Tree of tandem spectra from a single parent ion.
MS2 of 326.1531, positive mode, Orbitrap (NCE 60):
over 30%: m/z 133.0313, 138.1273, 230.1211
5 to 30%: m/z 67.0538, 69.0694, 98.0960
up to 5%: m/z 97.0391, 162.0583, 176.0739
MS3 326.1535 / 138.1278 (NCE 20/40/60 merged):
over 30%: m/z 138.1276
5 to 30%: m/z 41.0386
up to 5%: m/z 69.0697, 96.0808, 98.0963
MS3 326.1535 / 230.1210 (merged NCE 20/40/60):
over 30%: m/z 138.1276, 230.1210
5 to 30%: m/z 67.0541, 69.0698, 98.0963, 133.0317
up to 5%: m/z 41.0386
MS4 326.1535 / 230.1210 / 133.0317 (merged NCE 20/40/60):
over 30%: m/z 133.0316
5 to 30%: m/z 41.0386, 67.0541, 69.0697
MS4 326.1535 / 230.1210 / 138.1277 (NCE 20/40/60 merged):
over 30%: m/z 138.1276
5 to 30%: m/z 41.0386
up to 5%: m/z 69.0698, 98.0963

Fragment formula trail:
C15H24N3O3S+, minus C6H8N2O3S gives C9H16N+
C15H24N3O3S+, minus C4H4N2O gives C11H20NO2S+, minus C6H11N gives C5H9O2S+
C15H24N3O3S+, minus C4H4N2O gives C11H20NO2S+, minus C2H4O2S gives C9H16N+
What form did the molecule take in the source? [M+H]+. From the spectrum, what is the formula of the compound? C15H23N3O3S. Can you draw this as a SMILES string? C1CN(CC2CCS(=O)(=O)C2)CCC1COc1ncccn1.
